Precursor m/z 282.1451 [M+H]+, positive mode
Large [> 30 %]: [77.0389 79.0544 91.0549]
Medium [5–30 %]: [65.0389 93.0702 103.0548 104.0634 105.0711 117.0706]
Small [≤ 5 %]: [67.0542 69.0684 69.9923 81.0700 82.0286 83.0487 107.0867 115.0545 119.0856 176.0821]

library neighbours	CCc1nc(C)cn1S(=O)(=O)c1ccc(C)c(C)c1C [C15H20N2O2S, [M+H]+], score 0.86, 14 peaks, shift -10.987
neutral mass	281.1376
formula	C13H19N3O4
fragments	91.0549 C7H7+; 79.0544 C6H7+; 77.0389 C6H5+
smiles	Cc1nc(C(=O)NCC2CCC3(CCOCC3)O2)no1
instrument	Bruker timsTOF Pro 2
collision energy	60 eV
ccs	163.9
